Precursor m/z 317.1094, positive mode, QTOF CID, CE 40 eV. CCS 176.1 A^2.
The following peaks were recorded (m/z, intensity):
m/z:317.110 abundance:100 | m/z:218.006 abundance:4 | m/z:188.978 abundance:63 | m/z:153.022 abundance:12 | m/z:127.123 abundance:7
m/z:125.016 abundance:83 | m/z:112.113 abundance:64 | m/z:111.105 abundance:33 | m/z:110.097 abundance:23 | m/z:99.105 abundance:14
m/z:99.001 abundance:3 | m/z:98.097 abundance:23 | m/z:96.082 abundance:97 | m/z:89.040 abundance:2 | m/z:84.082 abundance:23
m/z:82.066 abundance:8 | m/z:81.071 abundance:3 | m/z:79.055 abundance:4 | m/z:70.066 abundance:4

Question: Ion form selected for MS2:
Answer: [M+H]+
Question: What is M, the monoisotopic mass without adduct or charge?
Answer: 316.1012
Question: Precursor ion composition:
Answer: C14H22ClN2O2S+
Question: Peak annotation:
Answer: 125.016 C7H6Cl+; 112.113 C7H14N+; 96.082 C6H10N+
Question: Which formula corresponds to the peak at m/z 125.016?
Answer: C7H6Cl+
Question: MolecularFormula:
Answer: C14H21ClN2O2S
Question: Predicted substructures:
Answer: tertiary amine, sulfonamide, benzene ring, piperidine, aryl chloride
Question: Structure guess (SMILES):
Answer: c1cc(C)c(Cl)c(S(=O)(=O)NCC2CCCN(C)C2)c1
